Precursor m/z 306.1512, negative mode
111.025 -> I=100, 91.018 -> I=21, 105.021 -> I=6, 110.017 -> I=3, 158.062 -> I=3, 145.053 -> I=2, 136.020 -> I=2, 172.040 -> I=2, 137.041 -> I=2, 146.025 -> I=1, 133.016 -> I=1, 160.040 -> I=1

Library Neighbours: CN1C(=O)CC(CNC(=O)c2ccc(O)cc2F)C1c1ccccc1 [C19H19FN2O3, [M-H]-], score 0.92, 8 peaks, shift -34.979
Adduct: [M-H]-
Formula: C17H22FNO3
Smiles: O=C(NC1CCOC2(CCCCC2)C1)c1ccc(O)cc1F
Name: 2-fluoro-4-hydroxy-N-{1-oxaspiro[5.5]undecan-4-yl}benzamide
Instrument: Bruker timsTOF Pro 2
Collision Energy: 60 eV
Ccs: 192.0
